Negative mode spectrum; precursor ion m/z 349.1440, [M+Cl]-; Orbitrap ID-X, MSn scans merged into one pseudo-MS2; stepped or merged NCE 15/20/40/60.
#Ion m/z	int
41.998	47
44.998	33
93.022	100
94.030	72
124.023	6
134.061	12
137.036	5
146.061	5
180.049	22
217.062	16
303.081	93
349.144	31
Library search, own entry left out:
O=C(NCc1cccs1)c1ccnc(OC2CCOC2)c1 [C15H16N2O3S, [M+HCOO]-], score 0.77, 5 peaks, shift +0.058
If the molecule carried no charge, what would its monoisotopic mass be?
314.1743
Which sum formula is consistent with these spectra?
C17H22N4O2
Assign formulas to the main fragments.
146.061 C9H8NO-; 134.061 C8H8NO-; 41.998 CNO-
Are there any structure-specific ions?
41.998 = cyanate
Identify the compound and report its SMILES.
Cc1ccc(NC(=O)Nc2cnn(C3CCOCC3)c2)cc1C
